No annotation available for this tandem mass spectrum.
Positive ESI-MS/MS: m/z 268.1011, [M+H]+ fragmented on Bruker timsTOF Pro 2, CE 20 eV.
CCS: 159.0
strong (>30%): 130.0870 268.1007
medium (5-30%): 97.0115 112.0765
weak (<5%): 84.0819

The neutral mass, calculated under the [M+H]+ assumption, is 268.1011 - 1.0073 = 267.0938 Da.
17 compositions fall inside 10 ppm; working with C13H17NO3S (+3.4 ppm; RDBE 6).
Can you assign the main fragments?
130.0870 C6H12NO2+, loss of C7H6OS
112.0765 C6H10NO+, loss of C7H8O2S
97.0115 C5H5S+, loss of C8H13NO3
Which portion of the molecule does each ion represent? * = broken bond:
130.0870 *N1CCC(C(=O)O)CC1
97.0115 *Cc1cccs1
Structure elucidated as O=C(O)C1CCN(C(=O)CCc2cccs2)CC1; its formula is C13H17NO3S.
